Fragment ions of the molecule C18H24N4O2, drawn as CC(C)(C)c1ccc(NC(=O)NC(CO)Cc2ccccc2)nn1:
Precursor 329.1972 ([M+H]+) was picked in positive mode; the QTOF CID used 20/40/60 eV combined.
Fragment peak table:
122.072 : 0.08; 136.088 : 0.07 = C7H10N3+; 137.096 : 0.26 = C9H13O+; 152.108 : 0.15 = C9H14NO+; 152.119 : 1.00 = C8H14N3+
178.098 : 0.33 = C9H12N3O+; 329.198 : 0.33 = C18H25N4O2+
Ion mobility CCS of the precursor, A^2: 186.0
